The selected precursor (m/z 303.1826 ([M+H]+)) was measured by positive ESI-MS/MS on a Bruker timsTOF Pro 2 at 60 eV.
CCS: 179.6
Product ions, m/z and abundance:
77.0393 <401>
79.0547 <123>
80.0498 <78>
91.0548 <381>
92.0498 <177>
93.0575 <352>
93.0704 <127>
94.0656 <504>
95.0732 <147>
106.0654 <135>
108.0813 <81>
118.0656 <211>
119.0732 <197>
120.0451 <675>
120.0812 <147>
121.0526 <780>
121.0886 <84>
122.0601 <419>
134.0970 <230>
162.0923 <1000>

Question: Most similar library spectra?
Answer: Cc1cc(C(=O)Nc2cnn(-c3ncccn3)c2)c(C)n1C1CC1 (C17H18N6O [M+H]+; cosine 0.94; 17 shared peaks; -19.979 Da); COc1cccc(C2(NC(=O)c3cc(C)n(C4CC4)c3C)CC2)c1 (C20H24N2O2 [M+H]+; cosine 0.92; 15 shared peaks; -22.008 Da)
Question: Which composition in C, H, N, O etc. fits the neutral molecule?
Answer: C16H22N4O2
Question: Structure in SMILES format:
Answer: COCCn1cc(NC(=O)c2cc(C)n(C3CC3)c2C)cn1
